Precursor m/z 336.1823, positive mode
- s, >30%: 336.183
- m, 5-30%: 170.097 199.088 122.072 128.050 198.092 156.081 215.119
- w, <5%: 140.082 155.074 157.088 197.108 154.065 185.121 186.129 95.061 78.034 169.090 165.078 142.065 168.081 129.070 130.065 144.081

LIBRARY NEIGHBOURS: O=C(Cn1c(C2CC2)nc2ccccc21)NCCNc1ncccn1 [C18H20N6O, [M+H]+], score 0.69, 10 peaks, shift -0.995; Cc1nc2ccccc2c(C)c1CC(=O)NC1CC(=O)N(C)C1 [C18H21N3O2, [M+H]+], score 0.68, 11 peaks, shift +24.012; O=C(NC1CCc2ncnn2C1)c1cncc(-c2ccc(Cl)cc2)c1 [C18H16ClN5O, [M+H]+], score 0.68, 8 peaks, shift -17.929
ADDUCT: [M+H]+
CANDIDATE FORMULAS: C19H21N5O (+1.2 ppm), C15H26FNO6 (+1.8 ppm), C11H22FN7O4 (+9.8 ppm); 29 CHNOPSFCl formulas within 10 ppm
FORMULA: C19H21N5O
PRECURSOR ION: C19H22N5O+
FRAGMENTS: 199.088 C12H11N2O+; 170.097 C12H12N+; 122.072 C6H8N3+
RDBE: 12
GROUPS: amide, benzene ring, pyridine
SMILES: CC(C)c1cc(C(=O)NC2CCc3ncnn3C2)c2ccccc2n1
INSTRUMENT: Bruker timsTOF Pro 2
COLLISION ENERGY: 20/40/60 eV combined
CCS: 183.3
